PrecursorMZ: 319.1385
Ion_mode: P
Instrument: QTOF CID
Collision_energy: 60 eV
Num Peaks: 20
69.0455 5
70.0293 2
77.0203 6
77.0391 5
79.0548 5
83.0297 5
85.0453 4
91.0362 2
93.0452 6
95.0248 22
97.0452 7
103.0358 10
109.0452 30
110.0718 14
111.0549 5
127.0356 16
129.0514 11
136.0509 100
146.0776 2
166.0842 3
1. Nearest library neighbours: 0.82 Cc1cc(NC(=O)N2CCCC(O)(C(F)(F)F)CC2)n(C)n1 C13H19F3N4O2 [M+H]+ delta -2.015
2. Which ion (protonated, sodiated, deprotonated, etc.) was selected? [M+H]+
3. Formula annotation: C13H17F3N4O2
4. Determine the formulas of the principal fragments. 136.0509 C6H6N3O+; 129.0514 C7H7F2+; 110.0718 C5H8N3+; 103.0358 C5H5F2+; 93.0452 C5H5N2+
5. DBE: 6
6. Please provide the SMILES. Cc1nccc(NC(=O)N2CCCC(O)(C(F)(F)F)CC2)n1
